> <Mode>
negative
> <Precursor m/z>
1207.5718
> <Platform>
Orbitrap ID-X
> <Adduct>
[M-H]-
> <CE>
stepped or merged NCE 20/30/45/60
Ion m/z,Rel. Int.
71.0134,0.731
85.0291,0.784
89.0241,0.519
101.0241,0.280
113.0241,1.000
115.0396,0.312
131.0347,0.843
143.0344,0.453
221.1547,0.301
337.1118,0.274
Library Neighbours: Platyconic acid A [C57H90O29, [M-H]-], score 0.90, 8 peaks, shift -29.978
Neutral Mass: 1208.5826
Formula: C57H92O27
Fragments: 131.0347 C5H7O4-, 113.0241 C5H5O3-, 85.0291 C4H5O2-
Class: Prenol lipids / Terpene glycosides
Np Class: Terpenoids > Triterpenoids > Oleanane triterpenoids
Groups: ester; alcohol; glycoside
Name: Butyroside A
Smiles: CC1OC(OC2C(OC(=O)C34CCC(C)(C)CC3C3=CCC5C6(C)CC(O)C(OC7OC(CO)C(O)C(O)C7O)C(C)(CO)C6C(O)CC5(C)C3(C)CC4)OCC(O)C2O)C(O)C(O)C1OC1OCC(O)C(OC2OCC(O)(CO)C2O)C1O
Main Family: Sapotaceae
